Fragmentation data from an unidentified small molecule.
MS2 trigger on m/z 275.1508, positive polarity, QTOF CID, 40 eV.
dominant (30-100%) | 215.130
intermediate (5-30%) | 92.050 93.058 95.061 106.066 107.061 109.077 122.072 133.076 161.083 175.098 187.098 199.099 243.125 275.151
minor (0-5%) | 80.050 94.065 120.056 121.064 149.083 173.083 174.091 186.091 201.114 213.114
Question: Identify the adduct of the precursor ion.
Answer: [M+H]+
Question: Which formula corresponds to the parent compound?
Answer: C14H18N4O2
Question: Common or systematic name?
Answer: methyl 3-(1-methyl-1H-pyrrol-2-yl)-5H,6H,7H,8H,9H-[1,2,4]triazolo[4,3-a]azepine-7-carboxylate
Question: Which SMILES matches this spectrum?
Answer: COC(=O)C1CCc2nnc(-c3cccn3C)n2CC1
